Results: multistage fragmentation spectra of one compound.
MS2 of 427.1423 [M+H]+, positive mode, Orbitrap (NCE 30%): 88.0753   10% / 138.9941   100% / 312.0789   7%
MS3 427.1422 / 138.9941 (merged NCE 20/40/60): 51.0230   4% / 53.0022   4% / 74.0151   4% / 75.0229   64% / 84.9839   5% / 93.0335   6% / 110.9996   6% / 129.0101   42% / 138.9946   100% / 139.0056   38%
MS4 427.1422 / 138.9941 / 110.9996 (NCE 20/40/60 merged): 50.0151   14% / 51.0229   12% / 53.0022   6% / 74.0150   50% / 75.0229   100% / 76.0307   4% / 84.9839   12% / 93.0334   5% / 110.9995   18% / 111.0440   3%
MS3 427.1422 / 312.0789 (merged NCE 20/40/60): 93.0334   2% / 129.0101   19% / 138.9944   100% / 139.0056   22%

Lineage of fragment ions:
C23H24ClN2O4+, minus C16H20N2O3 gives C7H4ClO+, minus CO gives C6H4Cl+
C23H24ClN2O4+, minus C5H9NO2 gives C18H15ClNO2+
formula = C23H23ClN2O4
class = Organoheterocyclic compounds > Indoles and derivatives > Benzoylindoles
smiles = COc1ccc2c(c1)c(CC(=O)N1CCOCC1)c(C)n2C(=O)c1ccc(Cl)cc1
